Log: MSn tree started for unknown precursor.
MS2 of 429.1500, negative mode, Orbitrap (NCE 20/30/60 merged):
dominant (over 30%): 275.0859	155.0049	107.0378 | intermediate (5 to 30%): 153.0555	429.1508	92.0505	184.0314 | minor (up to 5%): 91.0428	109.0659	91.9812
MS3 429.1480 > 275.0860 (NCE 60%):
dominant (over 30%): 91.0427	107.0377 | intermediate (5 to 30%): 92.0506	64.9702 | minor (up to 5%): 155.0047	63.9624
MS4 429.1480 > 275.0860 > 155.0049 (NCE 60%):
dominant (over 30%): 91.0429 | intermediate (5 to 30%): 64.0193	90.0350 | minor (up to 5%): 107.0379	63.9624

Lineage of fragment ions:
C22H25N2O5S- -(C8H10O3)-> C14H15N2O2S- -(C8H10N)-> C6H5NO2S-
Q: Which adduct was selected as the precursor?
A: [M-H]-
Q: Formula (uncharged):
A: C22H26N2O5S
Q: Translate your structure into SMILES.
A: CN(Cc1ccccc1)S(=O)(=O)c1ccc(NC(=O)C2CCCCC2C(=O)O)cc1
